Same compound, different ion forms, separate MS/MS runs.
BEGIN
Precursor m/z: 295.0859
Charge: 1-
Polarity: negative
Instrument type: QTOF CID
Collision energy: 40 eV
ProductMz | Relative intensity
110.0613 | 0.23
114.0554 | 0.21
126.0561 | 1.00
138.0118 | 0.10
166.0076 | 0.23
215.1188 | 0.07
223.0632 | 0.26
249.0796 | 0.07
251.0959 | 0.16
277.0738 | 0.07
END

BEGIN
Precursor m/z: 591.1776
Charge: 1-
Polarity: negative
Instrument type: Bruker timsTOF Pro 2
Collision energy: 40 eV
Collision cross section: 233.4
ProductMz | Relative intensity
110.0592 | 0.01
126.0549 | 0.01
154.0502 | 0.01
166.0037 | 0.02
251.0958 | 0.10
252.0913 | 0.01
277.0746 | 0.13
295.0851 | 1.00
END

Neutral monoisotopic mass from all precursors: 296.0932 from 295.0859 as [M-H]-; 296.0924 from 591.1776 as [2M-H]-.
Predicted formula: C14H17ClN2O3
Which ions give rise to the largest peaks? from the [2M-H]- precursor, 295.0851 C14H16ClN2O3-, 277.0746 C14H14ClN2O2-, 251.0958 C13H16ClN2O-
Molecular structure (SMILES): O=C(CN1CCCC1C(=O)O)NCc1cccc(Cl)c1
